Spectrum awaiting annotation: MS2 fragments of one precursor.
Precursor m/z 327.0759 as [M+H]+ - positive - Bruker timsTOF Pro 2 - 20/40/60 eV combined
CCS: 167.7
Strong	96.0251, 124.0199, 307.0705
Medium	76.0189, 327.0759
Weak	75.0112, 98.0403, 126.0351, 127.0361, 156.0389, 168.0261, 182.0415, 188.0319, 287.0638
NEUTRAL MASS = 326.0678
PRECURSOR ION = C15H11F4N2O2+
FRAGMENTS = 307.0705 C15H10F3N2O2+; 124.0199 C6H3FNO+
NEUTRAL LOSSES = FH (hydrogen fluoride) to 307.0705
FORMULA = C15H10F4N2O2
RDBE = 10
GROUPS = amide; benzene ring; pyridine; trifluoromethyl; aryl fluoride
SMILES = O=C(c1cncc(F)c1)N1CCOc2ccc(C(F)(F)F)cc21
